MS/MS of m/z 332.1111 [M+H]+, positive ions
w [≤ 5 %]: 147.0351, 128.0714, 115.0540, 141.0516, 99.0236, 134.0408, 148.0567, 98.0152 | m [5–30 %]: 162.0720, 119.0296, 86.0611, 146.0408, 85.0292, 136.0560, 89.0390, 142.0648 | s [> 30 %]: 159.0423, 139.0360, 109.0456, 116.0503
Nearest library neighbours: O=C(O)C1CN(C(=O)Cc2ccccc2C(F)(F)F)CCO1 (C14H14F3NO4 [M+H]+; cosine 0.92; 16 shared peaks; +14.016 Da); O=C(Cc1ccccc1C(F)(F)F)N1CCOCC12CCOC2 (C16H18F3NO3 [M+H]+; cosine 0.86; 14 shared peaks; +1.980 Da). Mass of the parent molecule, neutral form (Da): 331.1031. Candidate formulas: C15H16F3NO4 (+2.1 ppm), C12H24Cl2FN3S (-4.2 ppm), C10H17N7O4S (-7.4 ppm); 64 CHNOPSFCl formulas within 10 ppm. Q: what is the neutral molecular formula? C15H16F3NO4. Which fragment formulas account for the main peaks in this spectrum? 159.0423 C8H6F3+; 119.0296 C8H4F+; 89.0390 C7H5+; 86.0611 C4H8NO+; 85.0292 C4H5O2+. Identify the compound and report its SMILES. FC(F)(F)c1ccccc1CC(=O)N1CCOC(CC(=O)O)C1. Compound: 2-(4-{2-[2-(trifluoromethyl)phenyl]acetyl}morpholin-2-yl)acetic acid. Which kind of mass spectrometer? Bruker timsTOF Pro 2. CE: 60 eV. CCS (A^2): 166.6.
